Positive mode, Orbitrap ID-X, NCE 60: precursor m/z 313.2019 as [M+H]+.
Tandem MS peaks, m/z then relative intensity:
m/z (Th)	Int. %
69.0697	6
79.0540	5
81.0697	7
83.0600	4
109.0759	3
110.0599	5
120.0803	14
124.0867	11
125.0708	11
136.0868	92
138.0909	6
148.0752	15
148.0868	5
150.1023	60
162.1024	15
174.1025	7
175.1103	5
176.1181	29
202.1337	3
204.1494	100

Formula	C18H24N4O
Smiles	Cc1cc(C)nc(N2CCC(COc3ncccc3C)CC2)n1
